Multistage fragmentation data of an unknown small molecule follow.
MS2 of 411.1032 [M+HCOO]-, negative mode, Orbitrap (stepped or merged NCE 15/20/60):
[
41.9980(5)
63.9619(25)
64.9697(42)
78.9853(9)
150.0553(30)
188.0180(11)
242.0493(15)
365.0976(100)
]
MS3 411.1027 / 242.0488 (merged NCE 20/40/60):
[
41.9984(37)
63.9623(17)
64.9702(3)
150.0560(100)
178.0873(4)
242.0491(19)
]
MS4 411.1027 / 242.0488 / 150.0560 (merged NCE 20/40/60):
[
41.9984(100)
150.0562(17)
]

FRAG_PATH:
C18H20FN2O6S-, minus C8H8FNO2 gives C10H12NO4S-, minus C2H4O2S gives C8H8NO2-
Q: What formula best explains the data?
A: C17H19FN2O4S
Q: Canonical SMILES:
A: COc1cccc(C(=O)NCCS(=O)(=O)NCc2ccc(F)cc2)c1
